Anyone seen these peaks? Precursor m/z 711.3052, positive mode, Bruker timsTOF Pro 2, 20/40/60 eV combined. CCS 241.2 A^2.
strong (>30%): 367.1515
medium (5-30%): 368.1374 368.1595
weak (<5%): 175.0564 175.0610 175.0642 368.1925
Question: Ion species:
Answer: [2M+Na]+
Question: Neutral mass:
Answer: 344.1597
Question: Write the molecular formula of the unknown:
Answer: C16H20N6O3
Question: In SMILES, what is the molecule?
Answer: CCn1cnnc1CNC(=O)NC(C)c1ccc2c(c1)NC(=O)CO2
